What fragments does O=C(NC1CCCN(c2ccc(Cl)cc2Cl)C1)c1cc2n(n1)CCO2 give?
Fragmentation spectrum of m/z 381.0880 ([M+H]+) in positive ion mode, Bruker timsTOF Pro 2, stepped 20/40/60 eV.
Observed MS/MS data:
Product m/z | Abund
137.035 | 14.8
144.961 | 3.5
164.027 | 4.1
171.972 | 22.2
173.988 | 9.7
185.988 | 6.5
186.995 | 3.3
193.066 | 3.4
200.003 | 9.7
220.109 | 6.2
228.035 | 100.0
381.089 | 62.7
Collision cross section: 187.6
